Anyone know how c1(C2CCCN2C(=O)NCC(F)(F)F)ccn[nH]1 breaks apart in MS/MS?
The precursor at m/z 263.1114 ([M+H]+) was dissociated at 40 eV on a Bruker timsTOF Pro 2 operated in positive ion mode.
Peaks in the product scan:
```
"77.0391","3"
"80.0500","6" <C5H6N+>
"81.0452","15" <C4H5N2+>
"81.0575","3"
"94.0656","22" <C6H8N+>
"104.0495","3" <C7H6N+>
"106.0530","3" <C6H6N2+>
"108.0687","3" <C6H8N2+>
"119.0609","10" <C7H7N2+>
"121.0764","100" <C7H9N2+>
"138.1031","4" <C7H12N3+>
"164.0823","4" <C8H10N3O+>
```
